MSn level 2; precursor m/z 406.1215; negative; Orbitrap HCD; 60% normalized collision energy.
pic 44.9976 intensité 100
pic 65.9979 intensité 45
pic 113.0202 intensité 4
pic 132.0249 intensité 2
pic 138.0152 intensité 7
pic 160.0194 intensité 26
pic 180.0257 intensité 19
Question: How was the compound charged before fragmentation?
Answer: [M+HCOO]-
Question: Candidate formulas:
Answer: C18H17F2N3O3 (-1.4 ppm), C12H25ClFN3O4S (-1.5 ppm), C21H16FN3O2 (+1.8 ppm); 47 CHNOPSFCl formulas within 5 ppm
Question: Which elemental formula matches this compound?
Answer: C18H17F2N3O3
Question: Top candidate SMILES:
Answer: Cc1noc(C)c1CCC(=O)NCc1cc(-c2ccc(F)cc2F)on1
